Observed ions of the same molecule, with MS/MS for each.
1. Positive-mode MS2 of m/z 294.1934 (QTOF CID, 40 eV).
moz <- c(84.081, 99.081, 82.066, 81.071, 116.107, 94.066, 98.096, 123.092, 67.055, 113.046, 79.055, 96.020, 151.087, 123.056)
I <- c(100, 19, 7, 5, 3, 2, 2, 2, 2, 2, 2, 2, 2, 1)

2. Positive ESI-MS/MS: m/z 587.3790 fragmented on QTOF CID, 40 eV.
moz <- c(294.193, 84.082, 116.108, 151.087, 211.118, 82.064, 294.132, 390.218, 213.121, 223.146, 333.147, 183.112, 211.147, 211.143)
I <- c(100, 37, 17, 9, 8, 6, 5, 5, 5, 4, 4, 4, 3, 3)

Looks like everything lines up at 293.1861 from 294.1934 as [M+H]+, 293.1859 from 587.3790 as [2M+H]+ neutral.
1. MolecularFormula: C14H23N5O2
2. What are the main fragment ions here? from the [2M+H]+ precursor, 294.193 C14H24N5O2+; 211.118 C9H15N4O2+; 116.108 C6H14NO+; 84.082 C5H10N+; 82.064 C5H8N+
3. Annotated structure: CC(NC(=O)c1cn(C2CCNCC2)nn1)C1CCCO1
